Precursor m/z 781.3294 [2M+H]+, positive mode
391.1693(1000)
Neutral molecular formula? C20H26N2O4S
Instrument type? Bruker timsTOF Pro 2
Which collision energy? 40 eV
Collision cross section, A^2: 276.3
